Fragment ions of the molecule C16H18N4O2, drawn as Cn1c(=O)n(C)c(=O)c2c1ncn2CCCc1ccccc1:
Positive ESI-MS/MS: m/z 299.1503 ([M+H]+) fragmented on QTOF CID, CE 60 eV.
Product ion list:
- tall [above 30% of base peak]: 91.055 [C7H7+]
- medium [5-30%]: 65.039, 69.045, 96.056, 124.051
- short [below 5%]: 109.027, 181.072 [C7H9N4O2+]
CCS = 162.5
